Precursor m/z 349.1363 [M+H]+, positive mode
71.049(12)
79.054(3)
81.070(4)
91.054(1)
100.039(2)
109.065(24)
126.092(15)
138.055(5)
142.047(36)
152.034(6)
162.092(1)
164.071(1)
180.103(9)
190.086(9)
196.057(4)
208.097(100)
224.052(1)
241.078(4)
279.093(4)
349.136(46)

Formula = C18H18F2N2O3
Precursor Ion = C18H19F2N2O3+
Fragments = 208.097 C11H14NO3+; 142.047 C7H6F2N+; 109.065 C7H9O+
Smiles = C#CC(NC(=O)C1CC(=O)N(c2ccc(F)c(F)c2)C1)C1CCCO1
Name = 1-(3,4-difluorophenyl)-5-oxo-N-[1-(oxolan-2-yl)prop-2-yn-1-yl]pyrrolidine-3-carboxamide
Instrument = Bruker timsTOF Pro 2
Collision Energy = 20 eV
Ccs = 181.5
